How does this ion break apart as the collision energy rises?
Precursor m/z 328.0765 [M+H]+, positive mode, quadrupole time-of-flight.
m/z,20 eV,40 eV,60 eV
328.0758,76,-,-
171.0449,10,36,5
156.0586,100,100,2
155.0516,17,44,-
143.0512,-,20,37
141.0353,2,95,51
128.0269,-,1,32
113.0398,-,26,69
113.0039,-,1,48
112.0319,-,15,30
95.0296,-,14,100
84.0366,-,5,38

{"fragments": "143.0512 C7H8FO2+, 141.0353 C7H6FO2+, 128.0269 C4H6N3S+, 113.0398 C6H6FO+, 95.0296 C6H4F+", "formula": "C13H14FN3O4S", "smiles": "N(C)(c1cnccn1)S(=O)(=O)c1cc(OC)c(OC)cc1F"}
